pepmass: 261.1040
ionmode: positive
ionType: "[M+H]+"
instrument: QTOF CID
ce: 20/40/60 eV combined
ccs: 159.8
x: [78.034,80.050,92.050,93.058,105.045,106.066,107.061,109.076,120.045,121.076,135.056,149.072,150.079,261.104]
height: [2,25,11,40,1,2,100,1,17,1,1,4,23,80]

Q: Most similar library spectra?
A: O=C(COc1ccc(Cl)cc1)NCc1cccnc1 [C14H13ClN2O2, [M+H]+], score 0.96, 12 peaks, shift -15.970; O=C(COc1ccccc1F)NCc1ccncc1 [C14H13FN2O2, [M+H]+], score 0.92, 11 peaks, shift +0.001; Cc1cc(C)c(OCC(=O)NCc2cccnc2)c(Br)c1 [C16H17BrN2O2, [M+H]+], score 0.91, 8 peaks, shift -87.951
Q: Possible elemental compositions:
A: C9H16F4N2S (-1.2 ppm), C8H19Cl2FN4 (-1.4 ppm), C14H13FN2O2 (+2.4 ppm); 22 CHNOPSFCl formulas within 10 ppm
Q: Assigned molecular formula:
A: C14H13FN2O2
Q: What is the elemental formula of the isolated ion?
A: C14H14FN2O2+
Q: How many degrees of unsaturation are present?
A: 9
Q: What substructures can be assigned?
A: amide; benzene ring; pyridine; aryl fluoride
Q: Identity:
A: 2-(4-fluorophenoxy)-N-[(pyridin-3-yl)methyl]acetamide
Q: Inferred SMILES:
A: O=C(COc1ccc(F)cc1)NCc1cccnc1
